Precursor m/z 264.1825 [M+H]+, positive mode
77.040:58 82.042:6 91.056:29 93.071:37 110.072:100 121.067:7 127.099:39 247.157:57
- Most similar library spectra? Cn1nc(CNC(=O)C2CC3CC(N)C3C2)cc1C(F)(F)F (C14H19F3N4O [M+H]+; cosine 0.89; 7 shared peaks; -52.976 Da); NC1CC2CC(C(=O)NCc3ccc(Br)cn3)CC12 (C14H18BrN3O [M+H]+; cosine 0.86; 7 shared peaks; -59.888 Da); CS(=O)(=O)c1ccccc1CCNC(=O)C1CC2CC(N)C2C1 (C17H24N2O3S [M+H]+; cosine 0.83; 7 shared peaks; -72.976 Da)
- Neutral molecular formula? C13H21N5O
- Major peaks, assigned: 247.157 C13H19N4O+; 127.099 C5H11N4+; 110.072 C5H8N3+; 93.071 C7H9+; 91.056 C7H7+; 82.042 C3H4N3+; 77.040 C6H5+
- Structure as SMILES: CCn1ncc(CNC(=O)C2CC3CC(N)C3C2)n1
- Instrument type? Bruker timsTOF Pro 2
- Energy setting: stepped 20/40/60 eV
